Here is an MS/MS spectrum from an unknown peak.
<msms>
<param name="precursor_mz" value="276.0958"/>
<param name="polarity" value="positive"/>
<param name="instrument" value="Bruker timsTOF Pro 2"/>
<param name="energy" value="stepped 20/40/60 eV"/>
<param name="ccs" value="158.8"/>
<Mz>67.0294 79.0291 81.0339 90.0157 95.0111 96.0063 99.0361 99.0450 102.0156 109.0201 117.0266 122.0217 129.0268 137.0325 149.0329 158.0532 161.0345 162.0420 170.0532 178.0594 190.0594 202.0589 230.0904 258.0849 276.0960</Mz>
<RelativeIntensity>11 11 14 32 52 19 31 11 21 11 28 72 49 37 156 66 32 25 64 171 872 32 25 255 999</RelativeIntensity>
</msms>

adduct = [M+H]+
formula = C11H12F3N3O2
name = 1-({[2-methyl-6-(trifluoromethyl)pyrimidin-4-yl]amino}methyl)cyclopropane-1-carboxylic acid
smiles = c1(C)nc(NCC2(C(=O)O)CC2)cc(C(F)(F)F)n1
